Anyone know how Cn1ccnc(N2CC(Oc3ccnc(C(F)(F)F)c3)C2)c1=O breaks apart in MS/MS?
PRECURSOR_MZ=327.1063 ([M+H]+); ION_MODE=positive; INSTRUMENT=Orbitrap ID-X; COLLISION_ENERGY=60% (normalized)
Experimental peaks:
MODERATE: 164.0820 / 150.0663 / 127.0502 / 110.0713 / 83.0603 / 42.0339
INTENSE: 138.0662 / 111.0553
